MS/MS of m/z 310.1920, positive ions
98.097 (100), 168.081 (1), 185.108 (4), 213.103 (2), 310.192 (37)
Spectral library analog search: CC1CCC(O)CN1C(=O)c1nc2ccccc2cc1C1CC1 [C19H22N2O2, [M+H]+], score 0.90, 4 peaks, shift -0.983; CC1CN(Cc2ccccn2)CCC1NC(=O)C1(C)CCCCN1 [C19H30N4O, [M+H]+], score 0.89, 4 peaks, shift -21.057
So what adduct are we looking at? [M+H]+
Suggest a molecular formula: C19H23N3O
To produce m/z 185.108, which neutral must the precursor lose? C7H11NO
What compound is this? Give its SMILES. C1CCCC(C)(C(=O)NCc2cccc(-c3ccccn3)c2)N1
Instrument: Bruker timsTOF Pro 2
Which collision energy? 20 eV
CCS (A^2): 169.7
